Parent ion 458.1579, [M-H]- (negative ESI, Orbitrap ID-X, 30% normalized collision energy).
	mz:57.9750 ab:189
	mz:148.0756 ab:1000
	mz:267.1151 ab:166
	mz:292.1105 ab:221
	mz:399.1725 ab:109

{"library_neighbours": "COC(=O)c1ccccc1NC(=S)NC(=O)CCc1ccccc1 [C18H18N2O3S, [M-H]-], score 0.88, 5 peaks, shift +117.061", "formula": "C23H29N3O3S2", "precursor_ion": "C23H28N3O3S2-", "smiles": "c1cc(S(=O)(=O)N(C)C2CCCCC2)ccc1NC(=S)NC(=O)CCc1ccccc1"}
